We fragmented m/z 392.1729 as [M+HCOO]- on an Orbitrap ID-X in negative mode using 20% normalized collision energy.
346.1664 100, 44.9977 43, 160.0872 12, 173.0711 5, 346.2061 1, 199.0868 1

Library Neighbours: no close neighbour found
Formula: C20H21N5O
Fragments: 346.1664 C20H20N5O-, 160.0872 C9H10N3-
Neutral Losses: CH2O2 (formic acid from the adduct) to 346.1664
Groups: amide; benzene ring; indole; pyrazole; pyrimidine
Smiles: n1c(C)cc2ncc(CCCNC(=O)Cn3ccc4ccccc43)cn12
